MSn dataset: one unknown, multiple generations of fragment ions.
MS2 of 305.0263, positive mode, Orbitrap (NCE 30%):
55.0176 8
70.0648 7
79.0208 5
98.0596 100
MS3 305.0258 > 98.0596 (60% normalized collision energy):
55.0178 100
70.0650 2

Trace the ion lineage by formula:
C12H12Cl2FN2O2+ -(C7H4Cl2FNO)-> C5H8NO+
{"adduct": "[M+H]+", "formula": "C12H11Cl2FN2O2", "smiles": "O=C1CCCC(C(=O)Nc2cc(Cl)c(F)c(Cl)c2)N1"}
